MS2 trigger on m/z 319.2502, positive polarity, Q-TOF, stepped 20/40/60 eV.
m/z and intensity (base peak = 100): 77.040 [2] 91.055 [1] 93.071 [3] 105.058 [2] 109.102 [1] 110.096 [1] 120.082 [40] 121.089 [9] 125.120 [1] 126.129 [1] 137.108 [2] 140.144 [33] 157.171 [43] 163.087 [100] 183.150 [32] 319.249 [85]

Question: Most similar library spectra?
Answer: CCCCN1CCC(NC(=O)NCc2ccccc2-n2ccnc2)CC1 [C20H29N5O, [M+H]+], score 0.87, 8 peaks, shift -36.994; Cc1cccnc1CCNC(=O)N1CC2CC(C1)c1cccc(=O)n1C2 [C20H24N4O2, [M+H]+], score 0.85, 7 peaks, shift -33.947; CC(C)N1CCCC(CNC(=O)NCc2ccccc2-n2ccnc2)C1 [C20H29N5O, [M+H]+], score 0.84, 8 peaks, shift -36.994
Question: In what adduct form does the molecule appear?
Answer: [M+H]+
Question: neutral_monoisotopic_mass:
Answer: 318.2420
Question: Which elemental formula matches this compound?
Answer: C18H30N4O
Question: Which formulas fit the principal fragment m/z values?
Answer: 183.150 C10H19N2O+, 163.087 C9H11N2O+, 157.171 C9H21N2+, 140.144 C9H18N+, 120.082 C8H10N+
Question: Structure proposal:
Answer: c1(CNC(=O)NCC2N(C)CCCC2(C)C)cnc(C)cc1C
